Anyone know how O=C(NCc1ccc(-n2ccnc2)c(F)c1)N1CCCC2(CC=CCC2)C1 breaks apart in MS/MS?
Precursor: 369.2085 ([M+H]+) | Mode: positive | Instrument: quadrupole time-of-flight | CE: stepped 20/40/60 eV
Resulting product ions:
369.209: 57% = C21H26FN4O+
218.073: 100% = C11H9FN3O+
176.075: 21% = C10H9FN2+
152.144: 2% = C10H18N+
148.056: 5%
CCS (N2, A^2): 201.3
